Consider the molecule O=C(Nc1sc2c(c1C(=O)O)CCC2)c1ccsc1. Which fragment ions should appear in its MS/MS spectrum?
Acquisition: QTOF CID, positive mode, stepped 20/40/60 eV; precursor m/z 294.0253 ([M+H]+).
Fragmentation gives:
**over 30%** 110.9902 [C5H3OS+]
**5 to 30%** 82.9956 [C4H3S+]; 166.0326 [C8H8NOS+]; 294.0246 [C13H12NO3S2+]
